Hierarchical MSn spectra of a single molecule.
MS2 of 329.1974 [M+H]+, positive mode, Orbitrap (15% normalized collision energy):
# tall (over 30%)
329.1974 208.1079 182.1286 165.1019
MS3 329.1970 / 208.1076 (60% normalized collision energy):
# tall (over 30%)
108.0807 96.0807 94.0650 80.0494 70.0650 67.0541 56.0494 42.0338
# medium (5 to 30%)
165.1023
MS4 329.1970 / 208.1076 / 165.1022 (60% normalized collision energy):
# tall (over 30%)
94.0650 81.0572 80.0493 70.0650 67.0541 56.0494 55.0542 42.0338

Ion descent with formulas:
C18H25N4O2+, minus C8H11N gives C10H14N3O2+, minus CHNO gives C9H13N2O+
1. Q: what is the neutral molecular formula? C18H24N4O2
2. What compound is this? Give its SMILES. Cc1c(C2CCN(C(=O)NCCc3ccccc3)CC2)noc1N
3. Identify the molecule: 4-(5-AMINO-4-METHYL-1,2-OXAZOL-3-YL)-N-(2-PHENYLETHYL)PIPERIDINE-1-CARBOXAMIDE
